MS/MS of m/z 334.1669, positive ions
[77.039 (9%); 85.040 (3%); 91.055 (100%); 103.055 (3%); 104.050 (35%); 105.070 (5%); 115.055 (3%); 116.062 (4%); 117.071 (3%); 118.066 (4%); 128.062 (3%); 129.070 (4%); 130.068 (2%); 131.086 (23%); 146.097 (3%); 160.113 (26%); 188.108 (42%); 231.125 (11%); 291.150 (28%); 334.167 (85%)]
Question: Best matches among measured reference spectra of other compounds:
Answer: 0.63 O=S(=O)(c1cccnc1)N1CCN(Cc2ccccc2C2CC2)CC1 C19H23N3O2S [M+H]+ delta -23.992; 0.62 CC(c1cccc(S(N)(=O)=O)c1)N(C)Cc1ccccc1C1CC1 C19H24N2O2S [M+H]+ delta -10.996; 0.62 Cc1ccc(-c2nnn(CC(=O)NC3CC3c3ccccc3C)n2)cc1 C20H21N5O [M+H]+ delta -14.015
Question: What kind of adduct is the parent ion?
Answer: [M+H]+
Question: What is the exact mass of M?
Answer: 333.1590
Question: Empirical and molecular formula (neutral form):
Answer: C19H19N5O
Question: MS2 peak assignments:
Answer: 188.108 C12H14NO+, 160.113 C11H14N+, 131.086 C10H11+, 91.055 C7H7+, 77.039 C6H5+
Question: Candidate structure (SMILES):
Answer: CC1(c2ccccc2)CN(C(=O)Cn2nnnc2-c2ccccc2)C1
Question: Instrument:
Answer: Bruker timsTOF Pro 2
Question: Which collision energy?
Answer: stepped 20/40/60 eV
Question: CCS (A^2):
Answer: 184.4
